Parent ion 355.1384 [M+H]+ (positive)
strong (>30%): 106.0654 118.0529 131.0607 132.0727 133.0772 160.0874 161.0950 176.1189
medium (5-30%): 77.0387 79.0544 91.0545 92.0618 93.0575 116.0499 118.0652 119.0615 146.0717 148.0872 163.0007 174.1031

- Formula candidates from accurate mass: C16H17F3N4O2 (+2.2 ppm), C16H26ClF2O2P (-4.5 ppm), C16H23N2O5P (-9.4 ppm); 83 CHNOPSFCl formulas within 10 ppm
- What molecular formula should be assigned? C16H17F3N4O2
- Note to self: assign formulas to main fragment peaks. 174.1031 C10H12N3+, 163.0007 C6H2F3O2+, 160.0874 C9H10N3+, 146.0717 C8H8N3+, 131.0607 C8H7N2+, 118.0652 C8H8N+, 118.0529 C7H6N2+, 106.0654 C7H8N+
- Structure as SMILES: CN(C)c1ccc(C2CCCN2C(=O)c2ccoc2C(F)(F)F)nn1
- Which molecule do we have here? N,N-dimethyl-6-{1-[2-(trifluoromethyl)furan-3-carbonyl]pyrrolidin-2-yl}pyridazin-3-amine
- Instrument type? Bruker timsTOF Pro 2
- Energy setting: 60 eV
- Collision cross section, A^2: 175.1
